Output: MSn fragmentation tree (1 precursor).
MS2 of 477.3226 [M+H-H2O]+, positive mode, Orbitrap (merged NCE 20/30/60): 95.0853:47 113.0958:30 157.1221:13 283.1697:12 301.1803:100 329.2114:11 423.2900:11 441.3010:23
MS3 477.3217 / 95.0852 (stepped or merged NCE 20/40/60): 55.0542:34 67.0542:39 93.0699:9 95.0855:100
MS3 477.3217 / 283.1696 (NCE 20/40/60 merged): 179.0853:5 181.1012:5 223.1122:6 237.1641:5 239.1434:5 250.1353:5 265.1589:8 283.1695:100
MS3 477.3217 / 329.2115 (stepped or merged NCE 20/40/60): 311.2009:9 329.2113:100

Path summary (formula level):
C28H45O6+, minus C21H34O6 gives C7H11+
C28H45O6+, minus C9H22O4 gives C19H23O2+
C28H45O6+, minus C7H16O3 gives C21H29O3+
Empirical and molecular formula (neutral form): C28H46O7. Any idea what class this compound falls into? Lipids and lipid-like molecules > Steroids and steroid derivatives > Bile acids, alcohols and derivatives. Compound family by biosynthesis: Terpenoids; Steroids; Ecdysteroids. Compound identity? Makisteron-A. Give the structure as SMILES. CC(CC(O)C(C)(O)C1CCC2(O)C3=CC(=O)C4CC(O)C(O)CC4(C)C3CCC12C)C(C)(C)O.
